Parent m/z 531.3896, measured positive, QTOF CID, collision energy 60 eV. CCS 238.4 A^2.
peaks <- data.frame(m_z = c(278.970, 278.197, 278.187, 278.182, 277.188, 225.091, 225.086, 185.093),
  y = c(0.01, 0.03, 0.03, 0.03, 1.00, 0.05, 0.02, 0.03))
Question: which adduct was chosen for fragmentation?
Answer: [2M+Na]+
Question: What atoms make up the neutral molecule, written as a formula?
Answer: C14H26N2O2
Question: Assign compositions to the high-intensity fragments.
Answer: 277.188 C14H26N2NaO2+
